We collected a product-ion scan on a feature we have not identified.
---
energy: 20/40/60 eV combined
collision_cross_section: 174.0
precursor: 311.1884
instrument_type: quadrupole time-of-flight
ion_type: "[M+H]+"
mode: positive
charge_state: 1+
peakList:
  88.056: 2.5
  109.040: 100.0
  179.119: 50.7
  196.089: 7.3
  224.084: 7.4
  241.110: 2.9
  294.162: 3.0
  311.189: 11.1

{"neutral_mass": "310.1805", "precursor_ion": "C15H24FN4O2+", "formula": "C15H23FN4O2", "rdbe": "6", "groups": "amide, pyrrolidine, pyrazole", "smiles": "CCC(CC)n1ncc(C(=O)N2CC(F)CC2C(N)=O)c1C", "name": "(2S,4R)-4-fluoro-1-[5-methyl-1-(pentan-3-yl)-1H-pyrazole-4-carbonyl]pyrrolidine-2-carboxamide"}
